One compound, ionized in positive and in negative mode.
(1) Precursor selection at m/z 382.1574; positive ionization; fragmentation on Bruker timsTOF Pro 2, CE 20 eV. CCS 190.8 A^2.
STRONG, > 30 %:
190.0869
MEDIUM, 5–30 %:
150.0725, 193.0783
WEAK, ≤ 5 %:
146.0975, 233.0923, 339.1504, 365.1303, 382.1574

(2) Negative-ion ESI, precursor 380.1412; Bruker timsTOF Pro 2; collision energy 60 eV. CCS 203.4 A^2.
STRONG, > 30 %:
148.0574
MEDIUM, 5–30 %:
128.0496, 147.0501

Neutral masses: 381.1501 from 382.1574 as [M+H]+; 381.1485 from 380.1412 as [M-H]-.
Top-ranked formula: C21H20FN3O3. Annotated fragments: from the [M-H]- precursor, 148.0574 C9H7FN-, 147.0501 C9H6FN-, 128.0496 C9H6N-. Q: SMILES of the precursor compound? C1(=O)OCCN1c1cccc(C(C)NC(=O)c2cc3c(C)c(F)ccc3[nH]2)c1.
